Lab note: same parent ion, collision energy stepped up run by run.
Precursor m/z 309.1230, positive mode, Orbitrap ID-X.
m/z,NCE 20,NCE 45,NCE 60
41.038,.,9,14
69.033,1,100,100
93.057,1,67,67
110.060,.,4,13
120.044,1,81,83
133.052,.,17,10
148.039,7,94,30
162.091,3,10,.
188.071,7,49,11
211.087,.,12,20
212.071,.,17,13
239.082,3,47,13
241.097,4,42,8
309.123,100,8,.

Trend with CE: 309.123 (C18H17N2O3+) dominant early, 69.033 (C4H5O+) dominant late.
ADDUCT	[M+H]+
FRAGMENTS	241.097 C14H13N2O2+, 239.082 C14H11N2O2+, 212.071 C13H10NO2+, 211.087 C13H11N2O+, 188.071 C11H10NO2+, 162.091 C10H12NO+, 148.039 C8H6NO2+, 133.052 C8H7NO+
FORMULA	C18H16N2O3
SMILES	c12ccc(NC(=O)C3CC3)cc1C(=O)Nc1cc(C)ccc1O2
